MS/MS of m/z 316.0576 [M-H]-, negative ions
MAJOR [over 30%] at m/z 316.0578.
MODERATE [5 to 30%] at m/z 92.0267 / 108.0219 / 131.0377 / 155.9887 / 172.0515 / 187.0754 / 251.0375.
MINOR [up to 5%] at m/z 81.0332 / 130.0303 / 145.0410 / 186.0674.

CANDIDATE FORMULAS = C12H13F2N3O3S (+1.0 ppm), C16H16NO2PS (+3.0 ppm), C9H20ClN3O3S2 (+4.5 ppm); 69 CHNOPSFCl formulas within 10 ppm
FORMULA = C12H13F2N3O3S
FRAGMENTS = 251.0375 C10H9N3O3S-
SMILES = Cn1nccc1NS(=O)(=O)c1ccc(OCC(F)F)cc1
INSTRUMENT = Bruker timsTOF Pro 2
COLLISION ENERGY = 20/40/60 eV combined
CCS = 170.9
